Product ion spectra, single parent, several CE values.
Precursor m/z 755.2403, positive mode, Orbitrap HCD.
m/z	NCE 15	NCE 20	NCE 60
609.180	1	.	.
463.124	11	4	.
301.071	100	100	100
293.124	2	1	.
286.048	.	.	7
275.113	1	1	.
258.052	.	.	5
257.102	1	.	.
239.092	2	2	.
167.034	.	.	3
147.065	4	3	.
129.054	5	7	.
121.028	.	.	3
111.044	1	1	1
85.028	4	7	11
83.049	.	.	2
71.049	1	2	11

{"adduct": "[M+H]+", "formula": "C34H42O19", "name": "Oxytroflavoside G", "smiles": "COc1cc(O)c2c(=O)c(OC3OC(COC4OC(C)C(O)C(O)C4O)C(O)C(O)C3OC3OC(C)C(O)C(O)C3O)c(-c3ccc(O)cc3)oc2c1", "reported_from": "Oxytropis falcata"}
